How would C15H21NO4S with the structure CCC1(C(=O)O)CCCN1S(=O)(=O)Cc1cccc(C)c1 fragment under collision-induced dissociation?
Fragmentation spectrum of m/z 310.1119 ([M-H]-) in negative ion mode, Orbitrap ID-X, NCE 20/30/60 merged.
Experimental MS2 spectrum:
- > 30 %: 142.087
- 5–30 %: 63.962, 169.033, 310.112
